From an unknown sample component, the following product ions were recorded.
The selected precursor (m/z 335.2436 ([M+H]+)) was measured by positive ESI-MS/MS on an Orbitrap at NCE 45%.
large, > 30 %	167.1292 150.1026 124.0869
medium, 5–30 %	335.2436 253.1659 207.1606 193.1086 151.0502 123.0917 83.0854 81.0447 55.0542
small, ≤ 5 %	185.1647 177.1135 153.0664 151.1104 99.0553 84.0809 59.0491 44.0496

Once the [M+H]+ adduct is accounted for, M = 335.2436 - 1.0073 = 334.2363 Da.
We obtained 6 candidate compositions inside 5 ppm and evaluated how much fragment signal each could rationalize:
C18H30N4O2 -1.7 ppm, 100%
C11H27FN10O +3.0 ppm, 62%
C11H30N10S -3.7 ppm, 65%
Only C18H30N4O2 explains m/z 193.1086, assigning it to C9H13N4O+; C11H30N10S does not.
With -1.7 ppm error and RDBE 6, C18H30N4O2 fits the fragments better than the alternatives.
Reading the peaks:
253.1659 C12H21N4O2+, loss of C6H10
207.1606 C11H19N4+, loss of C7H12O2
193.1086 C9H13N4O+, loss of C9H18O
177.1135 C9H13N4+, loss of C9H18O2
167.1292 C8H15N4+, loss of C10H16O2
150.1026 C8H12N3+, loss of C10H19NO2
124.0869 C6H10N3+, loss of C12H21NO2
83.0854 C6H11+, loss of C12H20N4O2
55.0542 C4H7+, loss of C14H24N4O2
Portions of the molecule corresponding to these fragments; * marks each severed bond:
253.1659 *OC(CC)C(=O)NC(C)c1nnc2n1CCCC2
193.1086 *C(=O)NC(C)c1nnc2n1CCCC2
167.1292 *NC(C)c1nnc2n1CCCC2
150.1026 *C(C)c1nnc2n1CCCC2
Hence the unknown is CCC(OC1CCCCC1)C(=O)NC(C)c1nnc2n1CCCC2, corresponding to C18H30N4O2.
Closely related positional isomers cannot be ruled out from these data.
